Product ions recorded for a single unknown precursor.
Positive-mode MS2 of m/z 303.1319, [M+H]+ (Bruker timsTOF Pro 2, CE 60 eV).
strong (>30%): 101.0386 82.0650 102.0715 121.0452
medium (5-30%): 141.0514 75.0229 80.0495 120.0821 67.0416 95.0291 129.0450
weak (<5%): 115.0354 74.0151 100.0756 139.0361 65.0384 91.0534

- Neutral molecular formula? C14H17F3N2O2
- Identify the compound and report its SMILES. CC(NC(=O)N1CC(F)CC1CO)c1ccc(F)cc1F
